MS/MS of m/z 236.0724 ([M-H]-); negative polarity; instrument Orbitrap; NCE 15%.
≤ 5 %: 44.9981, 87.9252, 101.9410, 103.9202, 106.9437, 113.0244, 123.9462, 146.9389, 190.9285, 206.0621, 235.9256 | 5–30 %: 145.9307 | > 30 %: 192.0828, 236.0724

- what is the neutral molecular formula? C12H12FNO3
- What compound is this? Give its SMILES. O=C(O)C1CCC(=O)N(c2cccc(F)c2)C1
